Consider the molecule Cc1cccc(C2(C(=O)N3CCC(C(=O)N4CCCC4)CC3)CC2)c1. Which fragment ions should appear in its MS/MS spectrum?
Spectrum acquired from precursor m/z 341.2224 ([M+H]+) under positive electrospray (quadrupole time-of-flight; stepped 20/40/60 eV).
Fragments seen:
# m/z (Th),Rel. Int.,Annotation
91.056,32,C7H7+
115.055,11,C9H7+
116.063,19,C9H8+
128.063,2,C10H8+
129.071,9,C10H9+
131.086,100,C10H11+
159.081,12,C11H11O+
165.140,3,C10H17N2+
181.135,6,C10H17N2O+
183.150,6,C10H19N2O+
313.228,3,C20H29N2O+
341.223,66,C21H29N2O2+
